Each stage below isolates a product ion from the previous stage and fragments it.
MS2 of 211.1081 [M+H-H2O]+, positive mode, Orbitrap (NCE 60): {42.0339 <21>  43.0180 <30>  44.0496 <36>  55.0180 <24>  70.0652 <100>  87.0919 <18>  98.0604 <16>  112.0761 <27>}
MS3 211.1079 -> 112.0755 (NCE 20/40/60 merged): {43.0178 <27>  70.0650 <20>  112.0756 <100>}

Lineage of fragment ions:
C10H15N2O3+ -(C4H5NO2)-> C6H10NO+
Which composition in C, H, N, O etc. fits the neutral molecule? C10H16N2O4. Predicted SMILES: CC(=O)N1CCN(C(=O)CCC(=O)O)CC1.
